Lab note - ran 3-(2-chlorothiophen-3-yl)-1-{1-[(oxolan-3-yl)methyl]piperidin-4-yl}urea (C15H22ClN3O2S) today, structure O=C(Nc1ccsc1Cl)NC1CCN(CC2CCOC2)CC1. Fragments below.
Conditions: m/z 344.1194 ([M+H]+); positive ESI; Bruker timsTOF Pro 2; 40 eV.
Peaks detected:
> 30 %:
98.0971 [C6H12N+]
5–30 %:
70.0660 [C4H8N+], 133.9832 [C4H5ClNS+], 139.0871 [C7H11N2O+], 168.1389 [C10H18NO+], 211.1445 [C11H19N2O2+], 243.0359 [C10H12ClN2OS+]
≤ 5 %:
185.1652 [C10H21N2O+]
